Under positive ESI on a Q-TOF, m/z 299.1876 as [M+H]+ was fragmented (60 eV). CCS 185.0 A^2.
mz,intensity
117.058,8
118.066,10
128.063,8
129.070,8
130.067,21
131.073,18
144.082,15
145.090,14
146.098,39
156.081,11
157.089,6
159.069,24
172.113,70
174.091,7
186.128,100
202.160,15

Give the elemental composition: C17H22N4O
IHD? 9
Inferred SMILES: CC(C(=O)N1CCc2cc(C(C)(C)C)ccc21)n1cncn1
